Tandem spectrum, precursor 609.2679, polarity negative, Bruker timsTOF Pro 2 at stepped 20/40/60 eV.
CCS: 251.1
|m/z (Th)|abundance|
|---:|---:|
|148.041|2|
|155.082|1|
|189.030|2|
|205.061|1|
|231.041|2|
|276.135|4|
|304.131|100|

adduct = [2M-H]-
neutral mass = 305.1376
formula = C15H19N3O4
smiles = CC(C)(C)NC(=O)CNC(=O)c1ccc2c(c1)NC(=O)CO2
name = N-tert-butyl-2-[(3-oxo-3,4-dihydro-2H-1,4-benzoxazin-6-yl)formamido]acetamide
